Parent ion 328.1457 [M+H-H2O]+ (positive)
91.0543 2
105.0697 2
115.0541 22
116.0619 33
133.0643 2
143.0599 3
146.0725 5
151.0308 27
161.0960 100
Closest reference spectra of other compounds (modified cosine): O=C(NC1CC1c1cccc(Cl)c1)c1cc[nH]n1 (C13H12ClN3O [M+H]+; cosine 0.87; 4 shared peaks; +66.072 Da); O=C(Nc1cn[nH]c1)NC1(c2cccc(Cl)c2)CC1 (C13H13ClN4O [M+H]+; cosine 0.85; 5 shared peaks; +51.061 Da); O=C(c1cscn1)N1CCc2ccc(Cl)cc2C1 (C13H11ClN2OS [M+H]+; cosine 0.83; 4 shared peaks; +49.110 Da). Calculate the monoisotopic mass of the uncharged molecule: 345.1496. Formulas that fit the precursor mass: C15H25Cl2N5 (+0.8 ppm), C20H24ClNO2 (-1.6 ppm), C12H21FN7O2P (+3.3 ppm); 30 CHNOPSFCl formulas within 5 ppm. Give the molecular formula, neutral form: C20H24ClNO2. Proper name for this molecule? 4-tert-butyl-N-[3-(3-chlorophenyl)-3-hydroxypropyl]benzamide. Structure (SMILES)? CC(C)(C)c1ccc(C(=O)NCCC(O)c2cccc(Cl)c2)cc1. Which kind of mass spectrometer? Orbitrap ID-X. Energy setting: NCE 60.
